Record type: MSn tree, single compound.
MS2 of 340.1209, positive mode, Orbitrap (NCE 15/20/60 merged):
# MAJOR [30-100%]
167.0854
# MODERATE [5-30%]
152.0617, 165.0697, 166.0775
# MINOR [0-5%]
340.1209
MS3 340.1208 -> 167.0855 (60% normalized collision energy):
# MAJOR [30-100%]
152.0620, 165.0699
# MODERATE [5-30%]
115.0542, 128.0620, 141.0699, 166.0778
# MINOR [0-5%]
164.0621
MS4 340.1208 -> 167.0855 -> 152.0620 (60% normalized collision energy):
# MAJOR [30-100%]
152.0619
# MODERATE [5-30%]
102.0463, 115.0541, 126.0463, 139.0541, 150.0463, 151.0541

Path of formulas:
C19H19ClN3O+ -(C6H8ClN3O)-> C13H11+ -(CH3)-> C12H8+
Selected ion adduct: [M+H]+
Formula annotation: C19H18ClN3O
2D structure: Cc1c(Cl)c(C(=O)NC(c2ccccc2)c2ccccc2)nn1C
Best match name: N-benzhydryl-4-chloro-1,5-dimethylpyrazole-3-carboxamide
